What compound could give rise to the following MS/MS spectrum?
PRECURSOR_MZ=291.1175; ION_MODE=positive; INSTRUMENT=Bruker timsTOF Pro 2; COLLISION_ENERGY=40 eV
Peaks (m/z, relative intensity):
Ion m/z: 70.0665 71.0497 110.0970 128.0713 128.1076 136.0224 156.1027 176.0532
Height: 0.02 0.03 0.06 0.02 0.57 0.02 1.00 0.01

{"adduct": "[M+H]+", "formula": "C15H18N2O2S", "smiles": "CCC(C(=O)O)N1CCCC1c1nc2ccccc2s1"}
